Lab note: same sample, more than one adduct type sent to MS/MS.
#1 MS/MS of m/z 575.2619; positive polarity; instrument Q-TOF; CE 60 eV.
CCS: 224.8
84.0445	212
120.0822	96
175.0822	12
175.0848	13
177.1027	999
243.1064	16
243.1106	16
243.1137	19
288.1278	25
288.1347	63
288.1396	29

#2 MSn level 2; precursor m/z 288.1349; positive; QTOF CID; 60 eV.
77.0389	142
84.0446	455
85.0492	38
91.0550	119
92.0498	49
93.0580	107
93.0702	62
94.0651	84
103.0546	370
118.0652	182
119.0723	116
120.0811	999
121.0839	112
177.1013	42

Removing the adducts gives 287.1273 from 575.2619 as [2M+H]+, 287.1276 from 288.1349 as [M+H]+.
1. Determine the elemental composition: C15H17N3O3
2. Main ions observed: from the [2M+H]+ precursor, 288.1347 C15H18N3O3+, 177.1027 C10H13N2O+, 120.0822 C8H10N+, 84.0445 C4H6NO+
3. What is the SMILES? CN1CCc2ccc(NC(=O)C3CCC(=O)N3)cc2C1=O
4. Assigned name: N-(2-methyl-1-oxo-1,2,3,4-tetrahydroisoquinolin-7-yl)-5-oxopyrrolidine-2-carboxamide
